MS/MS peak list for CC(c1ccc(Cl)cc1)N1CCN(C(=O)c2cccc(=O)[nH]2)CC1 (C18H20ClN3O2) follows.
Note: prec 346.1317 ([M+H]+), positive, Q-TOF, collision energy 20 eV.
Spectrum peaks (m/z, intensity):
208.1088 100 C10H14N3O2+; 139.0315 44 C8H8Cl+; 165.0666 13 C8H9N2O2+; 346.1322 4 C18H21ClN3O2+
CCS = 182.5
